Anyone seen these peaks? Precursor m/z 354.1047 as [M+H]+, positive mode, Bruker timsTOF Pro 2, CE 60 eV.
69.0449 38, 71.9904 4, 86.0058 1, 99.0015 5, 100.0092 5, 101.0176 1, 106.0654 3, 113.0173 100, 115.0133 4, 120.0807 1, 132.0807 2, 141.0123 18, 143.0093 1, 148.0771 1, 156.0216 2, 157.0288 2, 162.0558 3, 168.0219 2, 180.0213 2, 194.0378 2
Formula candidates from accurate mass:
C16H20ClN3O2S (+2.7 ppm), C11H21Cl2N7S (+5.1 ppm), C19H16FN3OS (-6.8 ppm); 97 CHNOPSFCl formulas within 10 ppm
Which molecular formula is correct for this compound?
C16H20ClN3O2S
Compound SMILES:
COc1cc(Cl)c(C)cc1NC(=O)CSc1nccn1C(C)C
